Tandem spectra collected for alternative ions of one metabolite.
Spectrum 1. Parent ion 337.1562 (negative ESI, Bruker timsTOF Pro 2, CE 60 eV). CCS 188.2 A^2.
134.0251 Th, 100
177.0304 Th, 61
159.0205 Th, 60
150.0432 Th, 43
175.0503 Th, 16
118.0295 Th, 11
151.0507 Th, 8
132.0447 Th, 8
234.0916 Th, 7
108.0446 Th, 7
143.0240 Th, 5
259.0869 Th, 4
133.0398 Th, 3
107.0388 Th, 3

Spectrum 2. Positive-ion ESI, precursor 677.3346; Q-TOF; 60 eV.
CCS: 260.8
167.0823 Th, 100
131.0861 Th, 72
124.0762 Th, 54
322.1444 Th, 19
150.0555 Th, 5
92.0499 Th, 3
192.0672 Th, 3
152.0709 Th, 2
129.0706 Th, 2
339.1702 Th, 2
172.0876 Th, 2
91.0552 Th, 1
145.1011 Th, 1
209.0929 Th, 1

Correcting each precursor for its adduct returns 338.1635 from 337.1562 as [M-H]-; 338.1637 from 677.3346 as [2M+H]+.
Formula: C20H22N2O3
Fragments: from the [M-H]- precursor, 177.0304 C8H5N2O3-, 175.0503 C9H7N2O2-, 159.0205 C8H3N2O2-, 150.0432 C7H6N2O2-, 134.0251 C7H4NO2-
Smiles: COc1ccc(C(N)=O)cc1NC(=O)CC1CCCc2ccccc21
